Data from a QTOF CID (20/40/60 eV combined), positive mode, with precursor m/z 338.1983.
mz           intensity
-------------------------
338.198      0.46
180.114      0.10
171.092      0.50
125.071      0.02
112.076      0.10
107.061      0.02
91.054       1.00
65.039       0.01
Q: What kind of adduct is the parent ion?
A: [M+H]+
Q: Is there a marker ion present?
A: 91.054 = benzyl/tropylium
Q: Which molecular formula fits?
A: C19H23N5O
Q: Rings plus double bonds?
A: 11
Q: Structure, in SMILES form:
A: c1(CN2CCOC(Cn3cccn3)C2)nccn1Cc1ccccc1
